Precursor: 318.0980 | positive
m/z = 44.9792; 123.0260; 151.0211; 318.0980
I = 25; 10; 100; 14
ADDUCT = [M+H]+
CANDIDATE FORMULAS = C17H19NOS2 (-0.3 ppm), C9H12F5N5O2 (-1.2 ppm), C8H17ClFN5O5 (+1.6 ppm), C12H11F4N5O (+2.4 ppm), C14H20FNO2S2 (-3.9 ppm); 26 CHNOPSFCl formulas within 5 ppm
FORMULA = C17H19NOS2
FRAGMENTS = 151.0211 C8H7OS+, 123.0260 C7H7S+, 44.9792 CHS+
GROUPS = amide, thioether, benzene ring, piperidine, thiophene
SMILES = CSc1ccccc1C(=O)N1CCC(c2cccs2)CC1
INSTRUMENT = Orbitrap ID-X
COLLISION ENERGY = NCE 20/30/60 merged
